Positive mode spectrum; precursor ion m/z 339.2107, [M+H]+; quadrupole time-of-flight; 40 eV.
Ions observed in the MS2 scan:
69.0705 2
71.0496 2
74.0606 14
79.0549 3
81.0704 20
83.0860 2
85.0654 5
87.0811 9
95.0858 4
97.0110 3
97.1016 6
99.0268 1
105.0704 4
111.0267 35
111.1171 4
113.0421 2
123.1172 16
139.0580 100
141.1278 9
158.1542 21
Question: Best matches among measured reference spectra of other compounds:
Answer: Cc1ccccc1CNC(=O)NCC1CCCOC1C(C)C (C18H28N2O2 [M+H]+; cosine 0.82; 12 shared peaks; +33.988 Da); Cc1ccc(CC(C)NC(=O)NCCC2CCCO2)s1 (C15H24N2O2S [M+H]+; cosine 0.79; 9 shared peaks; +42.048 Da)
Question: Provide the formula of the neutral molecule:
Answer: C18H30N2O2S
Question: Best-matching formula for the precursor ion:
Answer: C18H31N2O2S+
Question: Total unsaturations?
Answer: 5
Question: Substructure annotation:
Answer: urea; thiophene
Question: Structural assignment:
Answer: Cc1ccc(CC(C)NC(=O)NC2CCOC(C(C)(C)C)C2)s1
Question: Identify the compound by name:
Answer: 1-(2-tert-butyloxan-4-yl)-3-[1-(5-methylthiophen-2-yl)propan-2-yl]urea
